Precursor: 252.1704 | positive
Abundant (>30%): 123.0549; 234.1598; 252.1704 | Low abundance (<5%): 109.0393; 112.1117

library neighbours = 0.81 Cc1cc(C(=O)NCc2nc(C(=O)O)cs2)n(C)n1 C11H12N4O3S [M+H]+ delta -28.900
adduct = [M+H]+
candidate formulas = C13H21N3O2 (-1.0 ppm), C8H22ClN7 (+2.4 ppm)
formula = C13H21N3O2
fragments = 234.1598 C13H20N3O+; 123.0549 C6H7N2O+; 112.1117 C7H14N+
groups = amide, alcohol, pyrazole
smiles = Cc1c(C(=O)N2CCCC(C)(O)CC2)cnn1C
instrument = Orbitrap ID-X
collision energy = NCE 15%
